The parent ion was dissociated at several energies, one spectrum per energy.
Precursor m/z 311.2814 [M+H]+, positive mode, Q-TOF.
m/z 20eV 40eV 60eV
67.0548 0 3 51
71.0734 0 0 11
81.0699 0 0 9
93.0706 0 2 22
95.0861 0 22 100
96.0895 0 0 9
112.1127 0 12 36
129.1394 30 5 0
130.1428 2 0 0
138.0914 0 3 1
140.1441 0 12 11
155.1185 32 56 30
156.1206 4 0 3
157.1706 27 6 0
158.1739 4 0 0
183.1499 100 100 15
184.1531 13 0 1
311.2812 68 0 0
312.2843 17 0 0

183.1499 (C10H19N2O+) is most intense at low collision energy but is overtaken by 95.0861 (C7H11+) at high collision energy.
Q: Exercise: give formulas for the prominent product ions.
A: 183.1499 C10H19N2O+; 157.1706 C9H21N2+; 155.1185 C8H15N2O+; 140.1441 C9H18N+; 129.1394 C7H17N2+; 112.1127 C7H14N+; 95.0861 C7H11+; 93.0706 C7H9+
Q: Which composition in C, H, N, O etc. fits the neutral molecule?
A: C17H34N4O
Q: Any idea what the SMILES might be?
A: CN(C)CC1(CNC(=O)NC2CCC(N(C)C)C2)CCCC1
